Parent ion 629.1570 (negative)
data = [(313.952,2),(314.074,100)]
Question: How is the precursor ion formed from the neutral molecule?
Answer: [2M-H]-
Question: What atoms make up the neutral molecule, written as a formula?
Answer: C11H17N5O2S2
Question: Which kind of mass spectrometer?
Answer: Bruker timsTOF Pro 2
Question: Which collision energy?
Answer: 20 eV
Question: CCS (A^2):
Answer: 237.4
